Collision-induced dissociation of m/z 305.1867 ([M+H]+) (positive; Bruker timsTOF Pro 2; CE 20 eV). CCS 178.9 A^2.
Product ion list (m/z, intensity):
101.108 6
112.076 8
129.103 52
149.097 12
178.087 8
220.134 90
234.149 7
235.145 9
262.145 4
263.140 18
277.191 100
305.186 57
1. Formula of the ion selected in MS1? C17H25N2O3+
2. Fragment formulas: 277.191 C16H25N2O2+, 263.140 C14H19N2O3+, 220.134 C13H18NO2+, 149.097 C10H13O+, 129.103 C6H13N2O+
3. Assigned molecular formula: C17H24N2O3
4. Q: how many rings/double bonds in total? 7
5. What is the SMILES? CC(C)Oc1cccc(CC(=O)N2CCNC(=O)C2(C)C)c1
